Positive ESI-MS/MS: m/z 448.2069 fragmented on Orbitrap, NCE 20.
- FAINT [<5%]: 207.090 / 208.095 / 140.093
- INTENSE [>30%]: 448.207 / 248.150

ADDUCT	[M+H]+
FORMULA	C21H24F3N7O
PRECURSOR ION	C21H25F3N7O+
FRAGMENTS	248.150 C12H18N5O+
SMILES	CNc1nc(C)nc(NC2CCCC(C(=O)NCc3ccc(C#N)cc3C(F)(F)F)C2)n1
